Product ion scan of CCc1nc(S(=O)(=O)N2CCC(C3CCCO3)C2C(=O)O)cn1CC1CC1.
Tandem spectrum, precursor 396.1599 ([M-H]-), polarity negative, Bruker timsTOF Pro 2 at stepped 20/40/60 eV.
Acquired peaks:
396.158 <100> = C18H26N3O5S-; 213.069 <81> = C9H13N2O2S-; 149.108 <62> = C9H13N2-; 95.063 <8> = C5H7N2-; 257.158 <3>.
